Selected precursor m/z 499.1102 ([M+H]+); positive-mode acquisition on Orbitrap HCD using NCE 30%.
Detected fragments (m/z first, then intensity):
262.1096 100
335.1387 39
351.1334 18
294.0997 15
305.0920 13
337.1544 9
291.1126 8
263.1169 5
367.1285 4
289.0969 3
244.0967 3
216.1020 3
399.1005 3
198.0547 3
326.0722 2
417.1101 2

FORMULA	C23H22N4O5S2
SMILES	CCOC(=O)C1(C)C=C(Nc2ccc(S(=O)(=O)Nc3nccs3)cc2)C(=O)N1c1ccccc1
